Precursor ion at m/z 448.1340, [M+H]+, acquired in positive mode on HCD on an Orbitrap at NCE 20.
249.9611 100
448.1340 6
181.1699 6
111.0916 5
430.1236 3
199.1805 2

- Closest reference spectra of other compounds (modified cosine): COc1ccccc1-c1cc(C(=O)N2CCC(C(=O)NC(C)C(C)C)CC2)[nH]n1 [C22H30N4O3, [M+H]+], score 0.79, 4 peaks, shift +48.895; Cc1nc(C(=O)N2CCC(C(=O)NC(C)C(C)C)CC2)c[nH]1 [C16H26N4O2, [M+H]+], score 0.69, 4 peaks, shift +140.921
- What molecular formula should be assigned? C20H26BrN5O2
- Determine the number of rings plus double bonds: 10
- Structural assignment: CCCC(C)NC(=O)C1CCCN(C(=O)c2ccc(Br)cc2-n2cncn2)C1
